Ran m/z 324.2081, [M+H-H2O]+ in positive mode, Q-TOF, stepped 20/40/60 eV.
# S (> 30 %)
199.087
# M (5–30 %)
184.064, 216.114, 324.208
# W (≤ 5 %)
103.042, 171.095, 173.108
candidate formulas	C15H30F3N3S (+0.4 ppm), C20H27N3O2 (+3.1 ppm), C17H28F5N (-8.2 ppm), C10H31N9S2 (-8.8 ppm), C14H32ClN3O4 (+9.5 ppm); 27 CHNOPSFCl formulas within 10 ppm
formula	C20H27N3O2
smiles	CCc1c(C(=O)NCC2(O)CCCCCC2)cnn1-c1ccccc1
